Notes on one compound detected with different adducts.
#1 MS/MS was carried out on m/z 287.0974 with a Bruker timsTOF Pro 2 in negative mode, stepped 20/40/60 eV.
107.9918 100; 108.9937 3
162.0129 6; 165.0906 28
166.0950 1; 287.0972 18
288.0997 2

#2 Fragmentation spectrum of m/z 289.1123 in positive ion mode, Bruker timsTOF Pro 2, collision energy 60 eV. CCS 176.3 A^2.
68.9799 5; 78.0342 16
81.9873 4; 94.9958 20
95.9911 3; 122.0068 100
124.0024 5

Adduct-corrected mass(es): 288.1047 from 287.0974 as [M-H]-; 288.1050 from 289.1123 as [M+H]+.
Formula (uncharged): C14H16N4OS
Fragment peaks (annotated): from the [M+H]+ precursor, 122.0068 C6H4NS+, 94.9958 C5H3S+, 81.9873 C4H2S+
What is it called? 5-({[5-(cyclopentylmethyl)-1,3,4-oxadiazol-2-yl]amino}methyl)thiophene-3-carbonitrile
Structural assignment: C1CCC(Cc2nnc(NCc3cc(C#N)cs3)o2)C1
